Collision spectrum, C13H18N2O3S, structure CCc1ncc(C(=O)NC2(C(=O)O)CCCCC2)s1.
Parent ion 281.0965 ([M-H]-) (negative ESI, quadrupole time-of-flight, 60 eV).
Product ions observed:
peak	mass/charge	relative abundance	Annotation
1	65.997	12	C3NO-
2	92.052	10
3	97.066	6	C6H9O-
4	111.026	14
5	112.023	100	C5H6NS-
6	127.059	8
7	139.009	38	C6H5NOS-
8	139.013	13
9	139.059	7
10	182.061	23
